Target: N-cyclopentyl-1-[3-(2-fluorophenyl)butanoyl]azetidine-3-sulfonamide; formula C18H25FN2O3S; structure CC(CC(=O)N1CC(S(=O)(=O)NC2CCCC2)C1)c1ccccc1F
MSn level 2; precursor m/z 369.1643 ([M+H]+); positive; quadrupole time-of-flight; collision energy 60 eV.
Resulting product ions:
peak_mz <- c(77.040, 103.055, 109.046, 123.061)
ab <- c(16, 91, 23, 100)
assignment <- c(NA, NA, "C7H6F+", "C8H8F+")
